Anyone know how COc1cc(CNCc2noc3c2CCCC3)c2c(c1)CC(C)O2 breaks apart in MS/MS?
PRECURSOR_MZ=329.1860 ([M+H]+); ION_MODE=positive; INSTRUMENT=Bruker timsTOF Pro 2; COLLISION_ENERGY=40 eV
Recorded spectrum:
{"peakList": [
  {"MZ": 91.0544, "I": 135, "ann": "C7H7+"},
  {"MZ": 115.0544, "I": 36, "ann": "C9H7+"},
  {"MZ": 117.0700, "I": 143, "ann": "C9H9+"},
  {"MZ": 119.0859, "I": 309, "ann": "C9H11+"},
  {"MZ": 121.0653, "I": 101, "ann": "C8H9O+"},
  {"MZ": 134.0732, "I": 118, "ann": "C9H10O+"},
  {"MZ": 144.0577, "I": 44, "ann": "C10H8O+"},
  {"MZ": 145.0644, "I": 35, "ann": "C10H9O+"},
  {"MZ": 146.0732, "I": 24, "ann": "C10H10O+"},
  {"MZ": 147.0803, "I": 21, "ann": "C10H11O+"},
  {"MZ": 149.0601, "I": 36, "ann": "C9H9O2+"},
  {"MZ": 149.0968, "I": 717, "ann": "C10H13O+"},
  {"MZ": 159.0810, "I": 61, "ann": "C11H11O+"},
  {"MZ": 162.0682, "I": 124, "ann": "C10H10O2+"},
  {"MZ": 177.0919, "I": 999, "ann": "C11H13O2+"}
]}
CCS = 184.5
